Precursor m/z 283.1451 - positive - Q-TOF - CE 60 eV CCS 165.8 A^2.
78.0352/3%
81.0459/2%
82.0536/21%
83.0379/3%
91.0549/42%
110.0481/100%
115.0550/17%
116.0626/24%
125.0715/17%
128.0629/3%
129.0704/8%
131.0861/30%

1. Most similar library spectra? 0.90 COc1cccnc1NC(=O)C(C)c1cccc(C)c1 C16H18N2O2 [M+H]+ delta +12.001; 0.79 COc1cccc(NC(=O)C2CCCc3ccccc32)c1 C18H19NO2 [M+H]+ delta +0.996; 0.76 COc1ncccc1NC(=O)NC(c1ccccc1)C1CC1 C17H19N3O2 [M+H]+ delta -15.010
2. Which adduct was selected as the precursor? [M+H]+
3. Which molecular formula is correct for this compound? C17H18N2O2
4. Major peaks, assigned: 131.0861 C10H11+; 110.0481 C5H6N2O+; 91.0549 C7H7+
5. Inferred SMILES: COc1cccnc1NC(=O)Cc1ccc2c(c1)CCC2
